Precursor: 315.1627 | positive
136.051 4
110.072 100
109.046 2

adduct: [M+H]+
candidate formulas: C16H24ClFN2O (-2.2 ppm), C17H19FN4O (+3.6 ppm), C12H26O9 (-7.2 ppm), C13H28Cl2N2O2 (+8.4 ppm), C10H16F2N10 (+8.5 ppm); 34 CHNOPSFCl formulas within 10 ppm
formula: C17H19FN4O
smiles: Cc1nnccc1NC(=O)NCC1(c2cccc(F)c2)CCC1
instrument: Bruker timsTOF Pro 2
collision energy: 40 eV
ccs: 174.5
